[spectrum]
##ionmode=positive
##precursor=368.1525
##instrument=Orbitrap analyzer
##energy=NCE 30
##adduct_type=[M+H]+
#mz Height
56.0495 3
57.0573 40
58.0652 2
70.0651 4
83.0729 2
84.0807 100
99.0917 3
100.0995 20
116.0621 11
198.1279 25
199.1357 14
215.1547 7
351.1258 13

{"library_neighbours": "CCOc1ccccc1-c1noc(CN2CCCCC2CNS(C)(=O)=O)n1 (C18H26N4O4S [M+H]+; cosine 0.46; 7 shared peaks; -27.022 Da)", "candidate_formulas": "C21H22ClN3O (+0.2 ppm), C10H20F2N9O2P (+1.8 ppm), C19H18FN5O2 (+2.1 ppm), C17H23FN3O3P (-2.4 ppm), C15H23F2NO7 (+2.6 ppm); 38 CHNOPSFCl formulas within 5 ppm", "formula": "C21H22ClN3O", "fragments": "351.1258 C21H20ClN2O+, 215.1547 C14H19N2+, 199.1357 C14H17N+, 198.1279 C14H16N+, 116.0621 C9H8+, 100.0995 C5H12N2+, 84.0807 C5H10N+, 57.0573 C3H7N+", "diagnostic_ions": "84.0807 = tetrahydropyridinium (piperidine type)", "smiles": "N#Cc1ccc(OC2c3ccccc3CC2N2CCCC(N)C2)c(Cl)c1"}
